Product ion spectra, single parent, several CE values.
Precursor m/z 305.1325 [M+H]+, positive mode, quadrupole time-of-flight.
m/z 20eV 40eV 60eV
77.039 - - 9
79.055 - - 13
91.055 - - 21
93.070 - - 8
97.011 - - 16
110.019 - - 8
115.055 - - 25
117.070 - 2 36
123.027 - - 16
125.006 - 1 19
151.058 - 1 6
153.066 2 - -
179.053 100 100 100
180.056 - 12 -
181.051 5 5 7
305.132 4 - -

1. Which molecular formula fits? C16H20N2O2S
2. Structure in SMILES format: c1c(C(=O)N(C)Cc2cc(C)on2)sc2c1CCCCC2
3. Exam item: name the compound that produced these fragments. N-methyl-N-[(5-methyl-1,2-oxazol-3-yl)methyl]-4H,5H,6H,7H,8H-cyclohepta[b]thiophene-2-carboxamide
